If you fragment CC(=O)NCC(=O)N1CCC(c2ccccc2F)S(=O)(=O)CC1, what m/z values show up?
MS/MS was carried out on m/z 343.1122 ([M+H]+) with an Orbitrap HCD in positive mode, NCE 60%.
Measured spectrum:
42.034 -> I=9.7 = C2H4N+
56.049 -> I=44.6 = C3H6N+
57.057 -> I=4.0 = C3H7N+
72.044 -> I=16.7 = C3H6NO+
100.039 -> I=5.7 = C4H6NO2+
104.016 -> I=35.7 = C3H6NOS+
109.044 -> I=5.6 = C7H6F+
115.054 -> I=17.9 = C9H7+
122.027 -> I=36.8 = C3H8NO2S+
133.044 -> I=6.7 = C9H6F+
135.060 -> I=100.0 = C9H8F+
